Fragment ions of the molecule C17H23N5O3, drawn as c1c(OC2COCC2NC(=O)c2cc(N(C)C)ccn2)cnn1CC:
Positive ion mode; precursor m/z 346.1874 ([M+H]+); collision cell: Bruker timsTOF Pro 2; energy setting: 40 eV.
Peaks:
**+++ (above 30% of base peak)** 121.0765 [C7H9N2+], 149.1078 [C9H13N2+]
**++ (5-30%)** 162.1138, 204.1137 [C11H14N3O+], 148.0876 [C8H10N3+], 136.0997 [C8H12N2+], 166.0976 [C8H12N3O+], 149.0716 [C8H9N2O+], 161.1077, 164.0948, 139.0871 [C7H11N2O+], 176.1190 [C10H14N3+], 218.1296 [C12H16N3O+]
**+ (below 5%)** 328.1775 [C17H22N5O2+], 190.0985 [C10H12N3O+], 151.0871 [C8H11N2O+], 165.0940, 177.1261, 94.0656, 106.0531 [C6H6N2+]
CCS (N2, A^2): 182.7
